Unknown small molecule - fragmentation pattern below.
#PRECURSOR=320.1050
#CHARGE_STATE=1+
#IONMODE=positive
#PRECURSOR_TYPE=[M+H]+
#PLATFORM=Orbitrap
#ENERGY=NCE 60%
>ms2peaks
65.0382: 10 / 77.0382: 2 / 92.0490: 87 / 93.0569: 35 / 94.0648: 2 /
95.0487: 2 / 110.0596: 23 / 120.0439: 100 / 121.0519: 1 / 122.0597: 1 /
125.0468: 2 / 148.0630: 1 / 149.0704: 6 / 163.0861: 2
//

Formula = C15H17N3O3S
Groups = amide; sulfonamide; benzene ring; pyridine
Smiles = c1ccccc1S(=O)(=O)NCCNC(=O)c1ccc(C)nc1
Name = N-(2-Benzenesulfonylamino-ethyl)-6-methyl-nicotinamide
